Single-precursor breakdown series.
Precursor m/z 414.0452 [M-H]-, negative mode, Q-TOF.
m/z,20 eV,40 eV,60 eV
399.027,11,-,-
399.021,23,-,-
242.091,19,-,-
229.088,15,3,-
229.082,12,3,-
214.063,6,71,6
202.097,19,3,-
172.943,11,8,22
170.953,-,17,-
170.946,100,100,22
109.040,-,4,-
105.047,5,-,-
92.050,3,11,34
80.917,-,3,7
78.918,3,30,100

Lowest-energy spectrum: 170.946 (C6H4BrO-) on top. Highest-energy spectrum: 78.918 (Br-) on top.
- Give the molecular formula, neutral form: C19H18BrN3O3
- Inferred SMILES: c1cc(Br)ccc1OCC(=O)Nc1c(C)n(C)n(-c2ccccc2)c1=O
